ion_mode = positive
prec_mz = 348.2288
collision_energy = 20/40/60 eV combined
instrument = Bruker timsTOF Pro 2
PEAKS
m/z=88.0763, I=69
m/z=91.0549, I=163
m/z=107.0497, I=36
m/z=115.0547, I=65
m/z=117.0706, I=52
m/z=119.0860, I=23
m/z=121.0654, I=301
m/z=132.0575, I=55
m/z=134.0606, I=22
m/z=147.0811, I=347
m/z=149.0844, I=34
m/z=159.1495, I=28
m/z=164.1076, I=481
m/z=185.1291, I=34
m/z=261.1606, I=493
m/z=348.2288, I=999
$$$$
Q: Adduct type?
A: [M+H]+
Q: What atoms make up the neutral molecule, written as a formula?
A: C19H29N3O3
Q: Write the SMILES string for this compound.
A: COc1ccc(C2CC2NC(=O)NCC(C)(C)N2CCOCC2)cc1
